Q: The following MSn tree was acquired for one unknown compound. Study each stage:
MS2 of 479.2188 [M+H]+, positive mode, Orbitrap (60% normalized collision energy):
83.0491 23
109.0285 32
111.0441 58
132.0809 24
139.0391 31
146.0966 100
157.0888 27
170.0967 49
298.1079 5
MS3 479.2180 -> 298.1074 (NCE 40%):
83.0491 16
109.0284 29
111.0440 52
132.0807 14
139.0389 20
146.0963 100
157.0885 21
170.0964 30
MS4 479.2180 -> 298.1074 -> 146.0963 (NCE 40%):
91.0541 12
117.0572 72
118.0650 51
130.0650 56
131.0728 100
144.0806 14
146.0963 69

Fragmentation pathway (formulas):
C27H31N2O6+ -(C10H15NO2)-> C17H16NO4+ -(C7H4O4)-> C10H12N+
Q: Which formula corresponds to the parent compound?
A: C27H30N2O6
Q: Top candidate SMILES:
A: COc1ccc(CCNC(=O)COc2coc(CN3c4ccccc4CC3C)cc2=O)cc1OC
